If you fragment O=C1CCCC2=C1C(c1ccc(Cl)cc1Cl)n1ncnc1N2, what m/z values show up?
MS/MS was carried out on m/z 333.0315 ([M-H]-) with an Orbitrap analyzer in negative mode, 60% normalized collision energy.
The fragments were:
peak_mz	Int.
66.0091	0.12
82.0278	0.13
118.0293	0.09
133.0512	0.26
145.0512	0.30
159.0667	0.06
160.0507	0.15
187.0615	1.00
